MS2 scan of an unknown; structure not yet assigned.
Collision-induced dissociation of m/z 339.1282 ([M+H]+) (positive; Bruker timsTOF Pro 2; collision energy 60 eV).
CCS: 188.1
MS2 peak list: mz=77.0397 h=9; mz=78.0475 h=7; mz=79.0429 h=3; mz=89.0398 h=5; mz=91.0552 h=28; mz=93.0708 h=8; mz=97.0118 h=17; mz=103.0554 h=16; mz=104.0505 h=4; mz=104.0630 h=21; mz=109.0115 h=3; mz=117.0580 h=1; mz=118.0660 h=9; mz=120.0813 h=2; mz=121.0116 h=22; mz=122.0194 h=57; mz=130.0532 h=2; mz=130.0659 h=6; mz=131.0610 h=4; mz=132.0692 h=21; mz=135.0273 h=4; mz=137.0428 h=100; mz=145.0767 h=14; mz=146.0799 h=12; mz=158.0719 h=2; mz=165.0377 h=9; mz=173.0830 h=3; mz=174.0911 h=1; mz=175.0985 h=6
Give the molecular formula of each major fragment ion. 137.0428 C8H9S+; 122.0194 C7H6S+; 121.0116 C7H5S+; 103.0554 C8H7+; 91.0552 C7H7+. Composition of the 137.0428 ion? C8H9S+. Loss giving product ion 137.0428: C10H10N4O. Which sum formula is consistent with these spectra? C18H18N4OS. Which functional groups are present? amide; thioether; benzene ring; pyridine; pyrazole. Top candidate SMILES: CSc1ccc(C)c(C(=O)Nc2[nH]nc(-c3ccncc3)c2C)c1. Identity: 2-methyl-N-[4-methyl-3-(pyridin-4-yl)-1H-pyrazol-5-yl]-5-(methylsulfanyl)benzamide.
